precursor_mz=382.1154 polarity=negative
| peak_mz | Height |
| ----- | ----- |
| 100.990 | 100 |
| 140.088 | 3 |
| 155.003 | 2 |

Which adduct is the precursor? [M+HCOO]-. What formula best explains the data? C14H19ClF3N3O. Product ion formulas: 140.088 C8H11FN-, 100.990 C3H2ClN2-. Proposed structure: N(C(=O)CCn1cc(Cl)cn1)C1CCCCC1CC(F)(F)F. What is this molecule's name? 3-(4-chloro-1H-pyrazol-1-yl)-N-[(1S,2S)-2-(2,2,2-trifluoroethyl)cyclohexyl]propanamide. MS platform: Bruker timsTOF Pro 2. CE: 40 eV. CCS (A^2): 193.6.
